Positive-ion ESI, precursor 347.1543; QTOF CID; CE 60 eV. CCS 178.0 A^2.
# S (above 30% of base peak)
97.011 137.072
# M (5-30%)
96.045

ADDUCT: [M+H]+
CANDIDATE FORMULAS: C17H22N4O2S (+2.0 ppm), C16H27ClN2O2S (-3.3 ppm), C12H23ClN8S (+4.4 ppm), C11H27ClN4O4S (+8.3 ppm), C14H18N8O3 (-9.1 ppm); 69 CHNOPSFCl formulas within 10 ppm
FORMULA: C17H22N4O2S
FRAGMENTS: 137.072 C7H9N2O+; 97.011 C5H5S+; 96.045 C5H6NO+
SMILES: Cc1nc(C)c(CC(=O)N2CCN(Cc3ccsc3)CC2)c(=O)[nH]1
NAME: 2,6-dimethyl-5-(2-oxo-2-{4-[(thiophen-3-yl)methyl]piperazin-1-yl}ethyl)-3,4-dihydropyrimidin-4-one
